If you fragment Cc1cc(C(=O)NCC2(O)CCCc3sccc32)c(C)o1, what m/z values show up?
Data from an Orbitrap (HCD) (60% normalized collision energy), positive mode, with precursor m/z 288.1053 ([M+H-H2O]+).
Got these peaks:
strong (>30%): 123.0436
medium (5-30%): 81.0331 43.0177 53.0383
weak (<5%): 95.0488
